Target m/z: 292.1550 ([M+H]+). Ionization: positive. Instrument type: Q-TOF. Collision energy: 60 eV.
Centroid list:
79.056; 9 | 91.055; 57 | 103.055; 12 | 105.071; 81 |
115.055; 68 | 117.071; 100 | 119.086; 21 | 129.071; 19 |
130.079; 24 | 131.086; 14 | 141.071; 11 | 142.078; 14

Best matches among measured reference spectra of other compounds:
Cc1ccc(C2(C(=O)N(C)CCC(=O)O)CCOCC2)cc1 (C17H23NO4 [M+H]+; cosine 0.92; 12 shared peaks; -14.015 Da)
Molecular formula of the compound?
C16H21NO4
Single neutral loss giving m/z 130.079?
C6H12NO4
Predicted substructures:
carboxylic acid; amide; benzene ring
Give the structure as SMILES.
Cc1ccc(C2(C(=O)N(C)CC(=O)O)CCOCC2)cc1
Name:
2-{N-methyl-1-[4-(4-methylphenyl)oxan-4-yl]formamido}acetic acid
